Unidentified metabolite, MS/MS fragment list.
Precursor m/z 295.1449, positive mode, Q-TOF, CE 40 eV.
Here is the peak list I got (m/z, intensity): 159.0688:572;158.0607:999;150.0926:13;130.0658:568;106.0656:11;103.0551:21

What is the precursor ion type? [M+H]+
So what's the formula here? C18H18N2O2
Structure, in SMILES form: OCCc1ccc(NCc2ccc(-c3cccnc3)o2)cc1
